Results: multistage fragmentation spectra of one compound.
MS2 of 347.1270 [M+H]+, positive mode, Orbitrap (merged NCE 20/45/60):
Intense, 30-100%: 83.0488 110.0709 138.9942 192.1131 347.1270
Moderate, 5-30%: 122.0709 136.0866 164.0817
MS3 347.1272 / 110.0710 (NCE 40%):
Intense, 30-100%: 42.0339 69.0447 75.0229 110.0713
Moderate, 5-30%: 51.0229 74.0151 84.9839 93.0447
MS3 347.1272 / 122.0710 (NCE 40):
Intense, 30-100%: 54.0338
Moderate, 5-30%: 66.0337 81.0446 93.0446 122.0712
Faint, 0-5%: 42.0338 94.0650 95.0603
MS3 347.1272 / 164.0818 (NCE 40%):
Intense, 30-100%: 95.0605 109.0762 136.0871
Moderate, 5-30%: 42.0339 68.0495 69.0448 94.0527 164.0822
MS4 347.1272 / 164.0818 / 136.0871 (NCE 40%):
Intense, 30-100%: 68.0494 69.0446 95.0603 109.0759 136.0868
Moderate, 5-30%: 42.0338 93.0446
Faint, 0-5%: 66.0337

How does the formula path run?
C17H20ClN4O2+, minus C12H12ClNO2 gives C5H8N3+
C17H20ClN4O2+, minus C11H12ClNO2 gives C6H8N3+
C17H20ClN4O2+, minus C9H10ClNO gives C8H10N3O+, minus CO gives C7H10N3+
{"formula": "C17H19ClN4O2", "smiles": "Cc1nccc(NC2COCCC2NC(=O)c2ccc(Cl)cc2)n1"}
